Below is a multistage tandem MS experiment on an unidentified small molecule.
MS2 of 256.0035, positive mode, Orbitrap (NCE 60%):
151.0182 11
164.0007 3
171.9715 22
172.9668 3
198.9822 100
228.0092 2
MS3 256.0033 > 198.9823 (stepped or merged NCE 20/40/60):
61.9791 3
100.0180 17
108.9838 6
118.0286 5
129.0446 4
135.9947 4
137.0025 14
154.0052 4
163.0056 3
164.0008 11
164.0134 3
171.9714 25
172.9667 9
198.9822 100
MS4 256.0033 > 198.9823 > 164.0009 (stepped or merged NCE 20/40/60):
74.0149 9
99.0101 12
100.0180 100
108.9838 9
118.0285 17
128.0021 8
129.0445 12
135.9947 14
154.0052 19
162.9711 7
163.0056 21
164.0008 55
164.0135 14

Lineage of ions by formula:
C10H8Cl2N3O+ -(C2H3NO)-> C8H5Cl2N2+
Which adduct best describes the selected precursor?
[M+H]+
Molecular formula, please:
C10H7Cl2N3O
Which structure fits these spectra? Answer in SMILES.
O=C1CN2Cc3c(ccc(Cl)c3Cl)NC2=N1
Library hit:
anagrelide
